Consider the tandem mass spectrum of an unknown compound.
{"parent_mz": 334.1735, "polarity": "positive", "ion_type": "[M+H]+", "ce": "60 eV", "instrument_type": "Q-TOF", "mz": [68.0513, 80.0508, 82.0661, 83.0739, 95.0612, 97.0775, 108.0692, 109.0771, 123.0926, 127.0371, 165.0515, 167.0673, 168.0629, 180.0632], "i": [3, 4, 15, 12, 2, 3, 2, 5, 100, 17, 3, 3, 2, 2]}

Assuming [M+H]+, what neutral mass results? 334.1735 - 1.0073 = 333.1662 Da.
Mass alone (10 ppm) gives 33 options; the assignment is C18H21F2N3O, error +2.9 ppm, RDBE 9.
Can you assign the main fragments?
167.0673 C10H9F2+, loss of C8H13N3O
127.0371 C7H5F2+, loss of C11H17N3O
83.0739 C5H9N+, loss of C13H13F2N2O
82.0661 C5H8N+, loss of C13H14F2N2O
With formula C18H21F2N3O, the structure that explains the spectrum is n1[nH]c(C)c(C(C)C(=O)N2CCc3c(F)cc(F)cc3C2C)c1C.
